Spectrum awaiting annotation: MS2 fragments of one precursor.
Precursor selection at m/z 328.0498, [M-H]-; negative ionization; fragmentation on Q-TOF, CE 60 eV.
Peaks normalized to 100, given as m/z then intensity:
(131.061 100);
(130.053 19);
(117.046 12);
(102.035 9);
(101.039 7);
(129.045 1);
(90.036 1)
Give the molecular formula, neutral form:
C16H12ClN3O3
Enter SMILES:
O=C(Cc1n[nH]c2ccccc12)Nc1cc(Cl)cc(C(=O)O)c1
